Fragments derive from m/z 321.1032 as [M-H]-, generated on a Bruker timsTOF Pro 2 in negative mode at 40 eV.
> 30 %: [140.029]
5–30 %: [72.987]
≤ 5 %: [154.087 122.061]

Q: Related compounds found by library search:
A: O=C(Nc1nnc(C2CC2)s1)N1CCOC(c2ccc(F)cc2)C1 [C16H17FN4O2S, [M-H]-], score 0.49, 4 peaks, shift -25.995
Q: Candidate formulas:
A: C14H18N4O3S (+1.6 ppm), C16H19ClN2O3 (+6.4 ppm), C7H18F3N6O3P (-7.9 ppm); 62 CHNOPSFCl formulas within 10 ppm
Q: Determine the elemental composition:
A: C14H18N4O3S
Q: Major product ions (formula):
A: 140.029 C5H6N3S-; 122.061 C7H8NO-
Q: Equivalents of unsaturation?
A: 8
Q: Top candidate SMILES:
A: c1(C)ccc(C(COC)NC(=O)Nc2nnc(C3CC3)s2)o1
Q: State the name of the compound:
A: 3-(5-cyclopropyl-1,3,4-thiadiazol-2-yl)-1-[2-methoxy-1-(5-methylfuran-2-yl)ethyl]urea
